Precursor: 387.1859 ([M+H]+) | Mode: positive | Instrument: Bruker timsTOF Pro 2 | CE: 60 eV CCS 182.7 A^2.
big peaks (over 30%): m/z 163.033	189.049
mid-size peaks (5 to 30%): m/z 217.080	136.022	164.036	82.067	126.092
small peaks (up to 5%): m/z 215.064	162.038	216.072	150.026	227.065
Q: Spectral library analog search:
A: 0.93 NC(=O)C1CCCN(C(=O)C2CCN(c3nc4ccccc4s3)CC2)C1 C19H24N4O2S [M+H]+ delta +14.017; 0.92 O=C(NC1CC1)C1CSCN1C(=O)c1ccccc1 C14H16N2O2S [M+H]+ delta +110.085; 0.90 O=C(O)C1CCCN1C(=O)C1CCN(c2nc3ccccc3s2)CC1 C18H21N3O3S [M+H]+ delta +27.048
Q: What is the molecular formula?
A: C20H26N4O2S
Q: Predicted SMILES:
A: NC(=O)CC1CCN(C(=O)C2CCN(c3nc4ccccc4s3)CC2)CC1
